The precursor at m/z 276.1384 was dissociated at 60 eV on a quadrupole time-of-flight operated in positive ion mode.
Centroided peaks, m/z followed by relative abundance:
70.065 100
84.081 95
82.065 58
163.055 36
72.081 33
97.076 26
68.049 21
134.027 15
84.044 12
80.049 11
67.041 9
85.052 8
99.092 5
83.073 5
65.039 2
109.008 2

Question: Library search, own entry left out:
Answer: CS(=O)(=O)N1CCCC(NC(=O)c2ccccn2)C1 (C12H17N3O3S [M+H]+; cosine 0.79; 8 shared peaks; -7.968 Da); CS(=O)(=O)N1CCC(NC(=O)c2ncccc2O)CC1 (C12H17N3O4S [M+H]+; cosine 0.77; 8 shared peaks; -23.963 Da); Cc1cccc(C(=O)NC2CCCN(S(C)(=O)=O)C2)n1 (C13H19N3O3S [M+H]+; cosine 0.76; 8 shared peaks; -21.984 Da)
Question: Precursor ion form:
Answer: [M+H]+
Question: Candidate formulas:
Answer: C9H15F2N7O (+1.8 ppm), C11H21N3O3S (+2.8 ppm), C8H20ClF2N5O (-4.8 ppm); 17 CHNOPSFCl formulas within 10 ppm
Question: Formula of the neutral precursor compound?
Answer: C11H21N3O3S
Question: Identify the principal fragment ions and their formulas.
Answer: 163.055 C5H11N2O2S+; 134.027 C4H8NO2S+; 97.076 C5H9N2+; 84.081 C5H10N+; 82.065 C5H8N+; 72.081 C4H10N+; 70.065 C4H8N+; 68.049 C4H6N+
Question: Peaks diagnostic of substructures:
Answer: 84.081 = tetrahydropyridinium (piperidine type); 70.065 = pyrrolinium (proline/pyrrolidine immonium)
Question: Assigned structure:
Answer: CC(=O)NC1CCCN(S(=O)(=O)N2CCCC2)C1
